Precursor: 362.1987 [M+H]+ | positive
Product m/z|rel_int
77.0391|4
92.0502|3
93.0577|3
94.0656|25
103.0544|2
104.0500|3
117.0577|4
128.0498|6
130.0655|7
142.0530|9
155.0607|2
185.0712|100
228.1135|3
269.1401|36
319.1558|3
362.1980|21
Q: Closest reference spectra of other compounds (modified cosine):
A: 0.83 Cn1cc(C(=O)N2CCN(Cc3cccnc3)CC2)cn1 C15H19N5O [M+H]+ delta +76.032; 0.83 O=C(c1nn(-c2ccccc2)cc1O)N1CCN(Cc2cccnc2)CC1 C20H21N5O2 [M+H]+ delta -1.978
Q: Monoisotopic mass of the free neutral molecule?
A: 361.1903
Q: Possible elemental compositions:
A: C10H26ClF2N9O (-0.7 ppm), C21H23N5O (+3.2 ppm), C21H31NS2 (+4.5 ppm), C12H29ClFN5O4 (+6.1 ppm), C12H26F3N5O4 (-6.3 ppm); 41 CHNOPSFCl formulas within 10 ppm
Q: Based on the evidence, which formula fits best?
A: C21H23N5O
Q: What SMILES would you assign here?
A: n1c(C(=O)N2CCN(Cc3cccnc3)CC2)c(C)cn1-c1ccccc1
Q: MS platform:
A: Bruker timsTOF Pro 2
Q: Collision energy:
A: stepped 20/40/60 eV
Q: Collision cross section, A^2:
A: 185.9
